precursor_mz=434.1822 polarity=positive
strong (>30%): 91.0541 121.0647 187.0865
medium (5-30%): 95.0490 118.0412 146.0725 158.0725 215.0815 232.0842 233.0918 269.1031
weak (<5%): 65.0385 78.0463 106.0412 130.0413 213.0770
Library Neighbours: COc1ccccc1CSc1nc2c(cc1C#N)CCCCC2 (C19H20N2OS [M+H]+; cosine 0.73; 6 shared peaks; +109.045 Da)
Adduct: [M+H]+
Formula: C23H23N5O4
Fragments: 269.1031 C14H13N4O2+; 121.0647 C8H9O+; 118.0412 C8H6O+; 95.0490 C6H7O+; 91.0541 C7H7+
Diagnostic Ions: 91.0541 = benzyl/tropylium
Groups: amide; methoxy; benzene ring; pyrazole
Smiles: CCOc1ccc(-c2cc3c(=O)n(CC(=O)NCc4cccc(OC)c4)ncn3n2)cc1
Instrument: Orbitrap ID-X
Collision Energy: NCE 60%
